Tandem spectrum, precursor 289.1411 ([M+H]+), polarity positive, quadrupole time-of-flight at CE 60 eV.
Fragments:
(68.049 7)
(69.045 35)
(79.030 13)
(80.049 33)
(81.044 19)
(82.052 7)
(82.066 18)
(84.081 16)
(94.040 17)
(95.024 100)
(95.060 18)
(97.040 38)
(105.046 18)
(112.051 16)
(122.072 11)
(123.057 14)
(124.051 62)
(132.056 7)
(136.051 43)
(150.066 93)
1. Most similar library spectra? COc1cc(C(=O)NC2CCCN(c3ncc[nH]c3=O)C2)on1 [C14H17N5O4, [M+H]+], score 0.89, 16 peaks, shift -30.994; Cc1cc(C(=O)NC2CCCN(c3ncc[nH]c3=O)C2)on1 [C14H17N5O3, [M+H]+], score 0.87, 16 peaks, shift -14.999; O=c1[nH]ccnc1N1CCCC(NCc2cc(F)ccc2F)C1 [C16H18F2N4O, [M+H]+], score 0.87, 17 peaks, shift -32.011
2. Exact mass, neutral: 288.1335
3. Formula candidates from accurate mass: C13H16N6O2 (+1.2 ppm), C8H19F3N6S (-2.0 ppm), C7H18F2N6O4 (-6.7 ppm); 28 CHNOPSFCl formulas within 10 ppm
4. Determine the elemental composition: C13H16N6O2
5. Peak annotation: 150.066 C7H8N3O+, 136.051 C6H6N3O+, 124.051 C5H6N3O+, 97.040 C4H5N2O+, 95.024 C4H3N2O+
6. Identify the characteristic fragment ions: 84.081 = tetrahydropyridinium (piperidine type)
7. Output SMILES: [nH]1ccnc(N2CCCC(NC(=O)c3cc[nH]n3)C2)c1=O
